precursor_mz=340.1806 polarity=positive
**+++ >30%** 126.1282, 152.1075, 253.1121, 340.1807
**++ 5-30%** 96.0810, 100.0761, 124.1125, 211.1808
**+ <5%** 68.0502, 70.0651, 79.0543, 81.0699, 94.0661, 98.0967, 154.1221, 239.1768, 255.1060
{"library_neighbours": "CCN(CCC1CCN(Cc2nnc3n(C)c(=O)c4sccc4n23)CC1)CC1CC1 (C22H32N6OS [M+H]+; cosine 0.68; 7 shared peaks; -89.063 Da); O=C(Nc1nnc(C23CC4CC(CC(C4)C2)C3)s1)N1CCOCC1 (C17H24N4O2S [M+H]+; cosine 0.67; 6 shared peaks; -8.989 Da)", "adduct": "[M+H]+", "candidate_formulas": "C15H25N5O2S (+1.3 ppm), C10H20F3N9O (-2.9 ppm), C22H26ClN (-6.1 ppm); 31 CHNOPSFCl formulas within 10 ppm", "formula": "C15H25N5O2S", "fragments": "253.1121 C11H17N4OS+, 152.1075 C9H14NO+, 126.1282 C8H16N+", "smiles": "O=C(CN1CCC(CCN2CCOCC2)CC1)Nc1nncs1", "name": "2-{4-[2-(morpholin-4-yl)ethyl]piperidin-1-yl}-N-(1,3,4-thiadiazol-2-yl)acetamide", "instrument": "Bruker timsTOF Pro 2", "collision_energy": "stepped 20/40/60 eV", "ccs": "176.7"}
